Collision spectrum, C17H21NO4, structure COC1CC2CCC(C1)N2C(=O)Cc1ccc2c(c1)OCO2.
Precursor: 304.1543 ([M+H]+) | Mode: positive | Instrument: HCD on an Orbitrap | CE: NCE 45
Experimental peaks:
Major (over 30%)	68.0492 [C4H6N+], 84.0804 [C5H10N+], 135.0438 [C8H7O2+], 142.1224 [C8H16NO+]
Moderate (5 to 30%)	67.0539 [C5H7+], 91.0540 [C7H7+], 93.0695 [C7H9+], 110.0961 [C7H12N+], 123.0801 [C8H11O+], 140.1067 [C8H14NO+], 304.1548 [C17H22NO4+]
